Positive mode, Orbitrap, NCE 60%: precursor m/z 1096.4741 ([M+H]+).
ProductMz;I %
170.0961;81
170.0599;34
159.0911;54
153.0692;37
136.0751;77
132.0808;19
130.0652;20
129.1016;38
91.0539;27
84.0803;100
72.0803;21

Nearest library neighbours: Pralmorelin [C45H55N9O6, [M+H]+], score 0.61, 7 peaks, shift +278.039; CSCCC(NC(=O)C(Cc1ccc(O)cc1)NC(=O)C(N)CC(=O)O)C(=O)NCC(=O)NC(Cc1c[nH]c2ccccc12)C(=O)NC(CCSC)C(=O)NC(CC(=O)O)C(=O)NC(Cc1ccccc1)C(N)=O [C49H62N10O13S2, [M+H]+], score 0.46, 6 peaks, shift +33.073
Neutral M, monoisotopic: 1095.4670
What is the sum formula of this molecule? C54H69N11O10S2
Which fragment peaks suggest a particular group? 159.0911 = tryptophan immonium, 136.0751 = tyrosine immonium, 130.0652 = indolylmethyl (quinolinium), 91.0539 = benzyl/tropylium
Class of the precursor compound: Carboxylic acids and derivatives / Amino acids, peptides, and analogues
Substructures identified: amide, lactam, phenol, alcohol, primary amine, benzene ring, indole
Suggested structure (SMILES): CC(C)C1NC(=O)C(CCCCN)NC(=O)C(Cc2c[nH]c3ccccc23)NC(=O)C(Cc2ccc(O)cc2)NC(=O)C(NC(=O)C(N)Cc2ccc3ccccc3c2)CSSCC(C(=O)NC(C(N)=O)C(C)O)NC1=O
Name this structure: Lanreotide
